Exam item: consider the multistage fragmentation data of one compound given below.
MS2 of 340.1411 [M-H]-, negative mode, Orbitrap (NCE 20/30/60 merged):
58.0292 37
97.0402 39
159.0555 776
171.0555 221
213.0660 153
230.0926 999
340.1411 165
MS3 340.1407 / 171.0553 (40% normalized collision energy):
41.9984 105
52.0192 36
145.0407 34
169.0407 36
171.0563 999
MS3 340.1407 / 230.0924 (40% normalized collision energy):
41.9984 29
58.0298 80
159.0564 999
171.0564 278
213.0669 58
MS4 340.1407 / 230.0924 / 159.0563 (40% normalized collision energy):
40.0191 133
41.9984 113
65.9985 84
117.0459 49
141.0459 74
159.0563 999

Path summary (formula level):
C17H18N5O3-, minus C7H11N3O2 gives C10H7N2O-
C17H18N5O3-, minus C5H6N2O gives C12H12N3O2-, minus C3H5NO gives C9H7N2O-
Anyone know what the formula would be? C17H19N5O3
Structure, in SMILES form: n1oc(CCNC(=O)CCCc2nc(=O)c3ccccc3[nH]2)nc1C
